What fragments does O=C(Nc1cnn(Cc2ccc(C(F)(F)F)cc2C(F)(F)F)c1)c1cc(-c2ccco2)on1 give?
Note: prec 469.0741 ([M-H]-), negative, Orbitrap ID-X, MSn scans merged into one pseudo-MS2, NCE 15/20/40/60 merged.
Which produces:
m/z:41.003 | relInt:7
m/z:49.008 | relInt:11
m/z:64.019 | relInt:3
m/z:65.998 | relInt:100
m/z:67.019 | relInt:26
m/z:90.035 | relInt:6
m/z:92.014 | relInt:2
m/z:134.025 | relInt:91
